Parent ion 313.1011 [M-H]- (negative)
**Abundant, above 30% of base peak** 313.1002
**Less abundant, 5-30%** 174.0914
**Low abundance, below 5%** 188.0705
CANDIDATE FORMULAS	C17H18N2O2S (-1.7 ppm), C8H20FN6O2PS (-2.0 ppm), C17H15F5 (-3.2 ppm); 25 CHNOPSFCl formulas within 5 ppm
FORMULA	C17H18N2O2S
PRECURSOR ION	C17H17N2O2S-
SMILES	O=C(Cc1ccc(NC(=O)C2CC2)cc1)NCc1cccs1
INSTRUMENT	Orbitrap ID-X
COLLISION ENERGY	NCE 20%
